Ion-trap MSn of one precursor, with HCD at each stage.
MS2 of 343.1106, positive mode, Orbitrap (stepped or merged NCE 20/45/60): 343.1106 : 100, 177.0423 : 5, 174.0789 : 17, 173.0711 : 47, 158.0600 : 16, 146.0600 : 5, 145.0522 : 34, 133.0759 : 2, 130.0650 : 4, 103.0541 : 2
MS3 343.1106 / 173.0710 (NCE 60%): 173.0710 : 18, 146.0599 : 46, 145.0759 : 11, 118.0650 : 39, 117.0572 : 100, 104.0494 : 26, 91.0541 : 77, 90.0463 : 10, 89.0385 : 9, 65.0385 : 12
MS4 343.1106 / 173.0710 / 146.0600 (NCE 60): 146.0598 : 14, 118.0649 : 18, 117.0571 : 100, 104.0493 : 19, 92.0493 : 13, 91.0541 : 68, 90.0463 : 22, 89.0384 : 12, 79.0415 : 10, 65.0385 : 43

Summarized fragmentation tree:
C18H19N2O3S+, minus C8H10O2S gives C10H9N2O+, minus CHN gives C9H8NO+
1. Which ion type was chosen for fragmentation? [M+H]+
2. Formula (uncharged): C18H18N2O3S
3. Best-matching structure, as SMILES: O=S(=O)(NCc1cncc(-c2ccco2)c1)c1ccc(C)c(C)c1
